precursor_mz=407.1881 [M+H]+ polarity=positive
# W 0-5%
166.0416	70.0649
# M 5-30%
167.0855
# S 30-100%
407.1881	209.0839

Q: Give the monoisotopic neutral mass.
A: 406.1812
Q: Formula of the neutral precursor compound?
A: C25H27ClN2O
Q: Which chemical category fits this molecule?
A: Benzenoids > Benzene and substituted derivatives > Diphenylmethanes
Q: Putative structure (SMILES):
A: OC(CN1CCN(c2cccc(Cl)c2)CC1)C(c1ccccc1)c1ccccc1
Q: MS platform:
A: Orbitrap ID-X
Q: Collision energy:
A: NCE 20
